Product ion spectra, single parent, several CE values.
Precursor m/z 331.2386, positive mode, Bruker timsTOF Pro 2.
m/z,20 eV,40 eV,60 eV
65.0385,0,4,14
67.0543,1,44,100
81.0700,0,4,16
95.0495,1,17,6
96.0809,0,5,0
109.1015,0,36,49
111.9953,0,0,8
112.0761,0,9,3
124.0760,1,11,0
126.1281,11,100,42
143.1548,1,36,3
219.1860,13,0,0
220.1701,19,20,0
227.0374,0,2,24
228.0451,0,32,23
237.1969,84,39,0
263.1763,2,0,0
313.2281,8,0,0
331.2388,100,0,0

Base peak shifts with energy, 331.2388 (C20H31N2O2+) first, then 67.0543 (C5H7+) at the top of the ramp.
Which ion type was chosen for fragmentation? [M+H]+. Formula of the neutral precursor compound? C20H30N2O2. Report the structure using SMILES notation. C1=CCC(C(=O)NCC2CCC(CNC(=O)C3CC=CC3)CC2)C1.
